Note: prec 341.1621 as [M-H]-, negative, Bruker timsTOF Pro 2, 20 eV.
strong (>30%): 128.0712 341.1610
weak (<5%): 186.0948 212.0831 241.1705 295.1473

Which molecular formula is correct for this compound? C18H22N4O3
Can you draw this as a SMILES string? Cc1ccc(-n2nnc(CC(=O)N3CCCCC3C(=O)O)c2C)cc1
